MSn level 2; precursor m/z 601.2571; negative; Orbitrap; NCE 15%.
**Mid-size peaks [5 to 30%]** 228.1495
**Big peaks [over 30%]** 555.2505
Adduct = [M+HCOO]-
Neutral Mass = 556.2598
Candidate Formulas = C34H32N6O2 (+0.4 ppm), C24H46F5O2PS2 (-1.4 ppm), C31H33FN6O3 (-1.7 ppm), C26H41F4O6P (+2.2 ppm); 200 CHNOPSFCl formulas within 5 ppm
Formula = C31H33FN6O3
Groups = alcohol, urea, benzene ring, pyrazole, aryl fluoride
Name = Pexmetinib
Smiles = Cc1ccc(-n2nc(C(C)(C)C)cc2NC(=O)NCc2cc(F)ccc2Oc2ccc3c(cnn3CCO)c2)cc1
